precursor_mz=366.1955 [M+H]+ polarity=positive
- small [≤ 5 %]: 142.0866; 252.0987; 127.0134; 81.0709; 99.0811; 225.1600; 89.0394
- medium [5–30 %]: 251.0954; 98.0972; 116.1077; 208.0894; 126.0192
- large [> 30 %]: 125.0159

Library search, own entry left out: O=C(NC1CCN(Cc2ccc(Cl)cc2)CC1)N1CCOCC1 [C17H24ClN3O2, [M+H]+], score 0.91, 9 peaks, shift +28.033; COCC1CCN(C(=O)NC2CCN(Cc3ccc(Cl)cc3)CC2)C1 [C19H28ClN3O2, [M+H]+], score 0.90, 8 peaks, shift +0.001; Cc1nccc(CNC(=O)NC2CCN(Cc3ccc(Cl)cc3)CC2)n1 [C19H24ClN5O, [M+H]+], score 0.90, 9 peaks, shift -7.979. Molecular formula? C19H28ClN3O2. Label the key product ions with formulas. 251.0954 C13H16ClN2O+, 208.0894 C12H15ClN+, 125.0159 C7H6Cl+, 116.1077 C6H14NO+, 98.0972 C6H12N+. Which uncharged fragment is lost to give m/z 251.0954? C6H13NO. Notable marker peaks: 125.0159 = chlorobenzyl. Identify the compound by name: N-{1-[(4-chlorophenyl)methyl]piperidin-4-yl}-3-(1-hydroxyethyl)pyrrolidine-1-carboxamide. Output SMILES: CC(O)C1CCN(C(=O)NC2CCN(Cc3ccc(Cl)cc3)CC2)C1. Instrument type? Bruker timsTOF Pro 2. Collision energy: 40 eV.
